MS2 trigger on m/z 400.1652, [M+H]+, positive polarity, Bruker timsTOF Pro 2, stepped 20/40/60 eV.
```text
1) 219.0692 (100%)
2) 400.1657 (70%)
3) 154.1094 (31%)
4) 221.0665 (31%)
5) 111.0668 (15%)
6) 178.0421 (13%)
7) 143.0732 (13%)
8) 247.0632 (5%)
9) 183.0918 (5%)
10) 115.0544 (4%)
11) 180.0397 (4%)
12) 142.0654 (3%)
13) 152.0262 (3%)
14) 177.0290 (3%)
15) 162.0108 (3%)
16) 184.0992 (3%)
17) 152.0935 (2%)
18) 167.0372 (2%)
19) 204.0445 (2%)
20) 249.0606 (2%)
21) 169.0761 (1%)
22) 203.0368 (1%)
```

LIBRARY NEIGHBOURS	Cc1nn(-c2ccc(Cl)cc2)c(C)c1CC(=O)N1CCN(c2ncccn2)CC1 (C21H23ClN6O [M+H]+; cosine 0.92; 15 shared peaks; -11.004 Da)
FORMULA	C19H22ClN7O
RDBE	12
SMILES	Cc1nn(-c2ccc(Cl)cc2)c(C)c1CC(=O)N1CCN(c2nc[nH]n2)CC1
